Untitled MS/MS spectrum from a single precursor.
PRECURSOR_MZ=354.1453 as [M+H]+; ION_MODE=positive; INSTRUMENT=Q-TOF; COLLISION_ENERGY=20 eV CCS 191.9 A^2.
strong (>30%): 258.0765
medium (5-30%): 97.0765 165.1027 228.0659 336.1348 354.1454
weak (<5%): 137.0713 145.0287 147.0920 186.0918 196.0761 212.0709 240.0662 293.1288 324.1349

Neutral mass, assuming [M+H]+: 354.1453 - 1.0073 = 353.1380 Da.
Candidates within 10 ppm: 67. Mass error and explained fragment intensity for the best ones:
C11H21ClFN7O3 +0.5 ppm, 95%
C10H21FN7O4P +1.0 ppm, 97%
C19H19N3O4 +1.3 ppm, 100%
C17H21F2N3OS +1.9 ppm, 96%
C11H23N5O6S +3.2 ppm, 88%
Selected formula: C19H19N3O4 (error +1.3 ppm, RDBE 12).
Fragment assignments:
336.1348 C19H18N3O3+, loss of water (H2O)
324.1349 C18H18N3O3+, loss of formaldehyde (CH2O)
258.0765 C14H12NO4+, loss of C5H8N2
228.0659 C13H10NO3+, loss of C6H10N2O
165.1027 C9H13N2O+, loss of C10H7NO3
145.0287 C9H5O2+, loss of C10H15N3O2
97.0765 C5H9N2+, loss of C14H11NO4
Portions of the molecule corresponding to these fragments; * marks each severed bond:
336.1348 *CCC(NC(=O)c1cc2ccccc2c(=O)o1)C(*)c1cnn(C)c1C
324.1349 *CC(NC(=O)c1cc2ccccc2c(=O)o1)C(*)c1cnn(C)c1C
258.0765 *C1OCCC1NC(=O)c1cc2ccccc2c(=O)o1
228.0659 *CCC(*)NC(=O)c1cc2ccccc2c(=O)o1
All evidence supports C19H19N3O4 with the connectivity c1(C)c(C2OCCC2NC(=O)c2cc3ccccc3c(=O)o2)cnn1C.
